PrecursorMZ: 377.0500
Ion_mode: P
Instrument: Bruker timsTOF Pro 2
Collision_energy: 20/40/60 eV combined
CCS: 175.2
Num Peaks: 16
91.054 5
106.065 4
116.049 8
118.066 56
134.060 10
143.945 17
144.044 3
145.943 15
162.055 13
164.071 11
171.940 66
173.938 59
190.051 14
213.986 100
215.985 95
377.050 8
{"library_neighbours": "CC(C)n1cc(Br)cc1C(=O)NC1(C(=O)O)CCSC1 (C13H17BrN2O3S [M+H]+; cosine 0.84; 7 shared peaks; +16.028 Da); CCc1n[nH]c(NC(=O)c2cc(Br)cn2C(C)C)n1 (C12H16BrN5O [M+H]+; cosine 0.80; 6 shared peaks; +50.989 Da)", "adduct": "[M+H]+", "formula": "C17H17BrN2O3", "smiles": "CC(C)n1cc(Br)cc1C(=O)N1CC(C(=O)O)c2ccccc21"}
